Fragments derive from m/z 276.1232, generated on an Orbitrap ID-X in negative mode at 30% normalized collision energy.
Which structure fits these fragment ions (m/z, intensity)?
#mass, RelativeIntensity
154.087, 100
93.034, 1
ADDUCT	[M-H]-
NEUTRAL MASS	277.1314
CANDIDATE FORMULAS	C10H20ClN5O2 (-0.3 ppm), C10H19F4NO3 (+1.3 ppm), C16H20FNS (+1.5 ppm), C6H18F3N7S (+3.0 ppm), C15H19NO4 (-3.4 ppm); 8 CHNOPSFCl formulas within 5 ppm
FORMULA	C15H19NO4
FRAGMENTS	154.087 C8H12NO2-
SMILES	c1cc(CC(=O)N2CCC3(CC2)CC3C(=O)O)oc1C
